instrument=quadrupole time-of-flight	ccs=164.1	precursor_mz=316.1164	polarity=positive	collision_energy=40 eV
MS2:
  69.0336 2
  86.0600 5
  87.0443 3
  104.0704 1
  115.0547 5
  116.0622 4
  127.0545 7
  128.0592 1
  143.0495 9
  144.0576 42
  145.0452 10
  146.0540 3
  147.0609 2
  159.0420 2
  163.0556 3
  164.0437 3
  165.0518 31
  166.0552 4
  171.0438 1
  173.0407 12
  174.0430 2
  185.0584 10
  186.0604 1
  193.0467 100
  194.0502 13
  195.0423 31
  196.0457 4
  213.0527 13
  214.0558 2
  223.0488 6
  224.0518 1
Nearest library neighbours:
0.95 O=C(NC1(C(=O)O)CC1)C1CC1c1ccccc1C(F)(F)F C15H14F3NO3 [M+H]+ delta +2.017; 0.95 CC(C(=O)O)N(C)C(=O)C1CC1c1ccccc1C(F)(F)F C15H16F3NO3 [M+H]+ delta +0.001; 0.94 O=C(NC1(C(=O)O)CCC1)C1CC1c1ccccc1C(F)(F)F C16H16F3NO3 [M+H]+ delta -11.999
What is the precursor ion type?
[M+H]+
Possible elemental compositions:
C8H16F3N7OS (+0.7 ppm), C15H16F3NO3 (+2.8 ppm), C12H23ClFNO3S (+6.4 ppm), C10H23ClN3O4P (-7.4 ppm), C15H22ClNO2S (+10.0 ppm); 47 CHNOPSFCl formulas within 10 ppm
Top-ranked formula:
C15H16F3NO3
Which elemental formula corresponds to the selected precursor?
C15H17F3NO3+
In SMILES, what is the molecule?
O=C(O)CCCNC(=O)C1CC1c1ccccc1C(F)(F)F
Identified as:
4-({2-[2-(trifluoromethyl)phenyl]cyclopropyl}formamido)butanoic acid
